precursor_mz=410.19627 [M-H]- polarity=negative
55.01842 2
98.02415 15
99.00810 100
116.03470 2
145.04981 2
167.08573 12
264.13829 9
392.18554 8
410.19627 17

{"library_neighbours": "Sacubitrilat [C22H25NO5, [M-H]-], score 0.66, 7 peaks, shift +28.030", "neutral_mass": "411.2046", "candidate_formulas": "C19H38ClNO2S2 (+0.7 ppm), C24H29NO5 (-2.5 ppm), C20H25F4N5 (-2.6 ppm), C12H26F5N7O3 (+4.4 ppm); 41 CHNOPSFCl formulas within 5 ppm", "formula": "C24H29NO5", "fragments": "392.18554 C24H26NO4-; 264.13829 C18H18NO-; 167.08573 C13H11-; 99.00810 C4H3O3-; 98.02415 C4H4NO2-", "name": "Sacubitril", "smiles": "CCOC(=O)C(C)CC(Cc1ccc(-c2ccccc2)cc1)NC(=O)CCC(=O)O", "instrument": "Orbitrap ID-X", "collision_energy": "NCE 20"}
